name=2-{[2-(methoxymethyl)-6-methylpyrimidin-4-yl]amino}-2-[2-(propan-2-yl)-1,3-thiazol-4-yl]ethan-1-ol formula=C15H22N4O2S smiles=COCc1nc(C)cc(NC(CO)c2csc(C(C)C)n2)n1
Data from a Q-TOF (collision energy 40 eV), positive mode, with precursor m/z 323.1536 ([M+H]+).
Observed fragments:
**BIG PEAKS [above 30% of base peak]** 122.0719,141.0611,142.0690,154.0981,170.0642
**MID-SIZE PEAKS [5-30%]** 105.0453,127.0454,155.0974
CCS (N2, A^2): 184.2
